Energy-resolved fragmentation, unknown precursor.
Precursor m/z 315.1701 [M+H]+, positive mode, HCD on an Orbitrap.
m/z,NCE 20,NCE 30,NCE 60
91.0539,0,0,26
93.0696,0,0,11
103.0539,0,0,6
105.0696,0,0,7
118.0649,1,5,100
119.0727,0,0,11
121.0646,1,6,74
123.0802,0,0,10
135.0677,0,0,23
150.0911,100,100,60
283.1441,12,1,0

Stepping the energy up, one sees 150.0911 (C9H12NO+) lose its lead to 118.0649 (C8H8N+).
1. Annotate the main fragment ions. 283.1441 C17H19N2O2+, 150.0911 C9H12NO+, 135.0677 C8H9NO+, 121.0646 C8H9O+, 119.0727 C8H9N+, 118.0649 C8H8N+, 93.0696 C7H9+, 91.0539 C7H7+
2. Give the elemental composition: C18H22N2O3
3. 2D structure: COc1ccccc1C(CNC(=O)Nc1cccc(C)c1)OC
